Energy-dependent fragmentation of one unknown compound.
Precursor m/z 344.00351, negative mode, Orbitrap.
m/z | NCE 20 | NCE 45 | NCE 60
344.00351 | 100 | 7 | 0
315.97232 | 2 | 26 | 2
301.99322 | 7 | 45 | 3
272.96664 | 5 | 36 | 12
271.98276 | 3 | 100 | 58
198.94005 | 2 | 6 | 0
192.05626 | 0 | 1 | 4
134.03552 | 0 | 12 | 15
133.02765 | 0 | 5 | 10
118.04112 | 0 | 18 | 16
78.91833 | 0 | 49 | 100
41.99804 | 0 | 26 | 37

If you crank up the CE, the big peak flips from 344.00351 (C15H11BrN3O2-) to 78.91833 (Br-).
adduct: [M-H]-
formula: C15H12BrN3O2
smiles: O=C1CCN(C(=O)c2ccc(Br)cc2)c2cnccc2N1
